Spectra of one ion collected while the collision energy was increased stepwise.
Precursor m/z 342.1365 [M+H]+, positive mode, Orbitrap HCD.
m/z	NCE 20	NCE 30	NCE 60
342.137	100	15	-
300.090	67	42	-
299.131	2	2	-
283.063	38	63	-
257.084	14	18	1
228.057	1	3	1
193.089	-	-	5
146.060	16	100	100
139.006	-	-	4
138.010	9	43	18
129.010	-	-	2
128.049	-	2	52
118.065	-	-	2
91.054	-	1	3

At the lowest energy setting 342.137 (C19H21ClN3O+) is the base peak; at the highest, 146.060 (C9H8NO+) is.
Elemental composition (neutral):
C19H20ClN3O
What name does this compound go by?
3-(4-chlorophenyl)-N-isopropyl-4-phenyl-4,5-dihydro-1H-pyrazole-1-carboxamide
What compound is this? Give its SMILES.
N1=C(c2ccc(Cl)cc2)C(c2ccccc2)CN1C(=O)NC(C)C
